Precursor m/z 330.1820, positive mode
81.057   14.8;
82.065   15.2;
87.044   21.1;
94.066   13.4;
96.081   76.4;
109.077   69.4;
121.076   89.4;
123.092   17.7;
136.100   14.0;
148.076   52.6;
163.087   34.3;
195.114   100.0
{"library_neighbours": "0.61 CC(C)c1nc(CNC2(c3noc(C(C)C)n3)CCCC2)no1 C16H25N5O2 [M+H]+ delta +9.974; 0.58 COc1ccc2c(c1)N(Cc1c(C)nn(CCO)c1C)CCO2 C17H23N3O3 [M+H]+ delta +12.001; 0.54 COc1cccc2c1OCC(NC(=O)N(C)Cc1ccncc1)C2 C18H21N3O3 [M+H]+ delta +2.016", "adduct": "[M+H]+", "neutral_mass": "329.1739", "formula": "C18H23N3O3", "groups": "ester, methoxy, aniline nitrogen, benzene ring, pyrazole", "name": "methyl 3-{4-[(3,4-dihydro-2H-1,4-benzoxazin-4-yl)methyl]-3,5-dimethyl-1H-pyrazol-1-yl}propanoate", "smiles": "c1cccc2c1N(Cc1c(C)nn(CCC(=O)OC)c1C)CCO2", "instrument": "Bruker timsTOF Pro 2", "collision_energy": "40 eV", "ccs": "178.4"}
